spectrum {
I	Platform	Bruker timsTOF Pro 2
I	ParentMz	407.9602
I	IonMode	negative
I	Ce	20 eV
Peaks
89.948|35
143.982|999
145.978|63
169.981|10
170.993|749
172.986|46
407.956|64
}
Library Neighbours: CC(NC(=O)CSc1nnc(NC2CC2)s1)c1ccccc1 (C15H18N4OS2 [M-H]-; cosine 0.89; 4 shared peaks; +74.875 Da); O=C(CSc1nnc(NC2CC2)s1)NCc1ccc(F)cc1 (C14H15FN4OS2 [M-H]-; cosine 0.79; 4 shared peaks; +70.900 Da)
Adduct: [M-H]-
Formula: C14H12BrN5OS2
Precursor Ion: C14H11BrN5OS2-
Smiles: n1nc(-c2ccccc2Br)oc1CSc1nnc(NC2CC2)s1
